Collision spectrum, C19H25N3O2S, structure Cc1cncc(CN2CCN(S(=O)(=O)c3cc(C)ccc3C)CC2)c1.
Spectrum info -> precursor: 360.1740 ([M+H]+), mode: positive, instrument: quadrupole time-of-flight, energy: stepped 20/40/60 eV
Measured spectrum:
mz 108.081 abund 1.00 = C7H10N+; mz 106.066 abund 0.43 = C7H8N+; mz 360.174 abund 0.40 = C19H26N3O2S+; mz 149.108 abund 0.20 = C9H13N2+; mz 77.039 abund 0.09 = C6H5+; mz 79.055 abund 0.08; mz 93.058 abund 0.06 = C6H7N+; mz 135.092 abund 0.05 = C8H11N2+; mz 83.061 abund 0.03 = C4H7N2+; mz 191.141 abund 0.03; mz 94.065 abund 0.02 = C6H8N+; mz 120.081 abund 0.02 = C8H10N+
Collision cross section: 187.3
